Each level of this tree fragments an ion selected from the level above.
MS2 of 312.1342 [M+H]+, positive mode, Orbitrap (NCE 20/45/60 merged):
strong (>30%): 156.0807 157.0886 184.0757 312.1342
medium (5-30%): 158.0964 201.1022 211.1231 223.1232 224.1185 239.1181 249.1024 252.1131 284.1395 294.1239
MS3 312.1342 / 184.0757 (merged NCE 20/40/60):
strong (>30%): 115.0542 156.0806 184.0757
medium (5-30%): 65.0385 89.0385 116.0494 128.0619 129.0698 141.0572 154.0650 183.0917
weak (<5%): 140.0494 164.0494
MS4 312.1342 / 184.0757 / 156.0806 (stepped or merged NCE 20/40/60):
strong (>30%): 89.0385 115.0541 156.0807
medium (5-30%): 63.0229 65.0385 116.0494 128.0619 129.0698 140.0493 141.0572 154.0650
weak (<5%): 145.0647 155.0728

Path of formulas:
C17H18N3O3+, minus C5H8N2O2 gives C12H10NO+, minus CO gives C11H10N+
Chemical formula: C17H17N3O3
Structure, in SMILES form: Cc1ccc2nc(C)cc(C(=O)NC3CCC(=O)NC3=O)c2c1
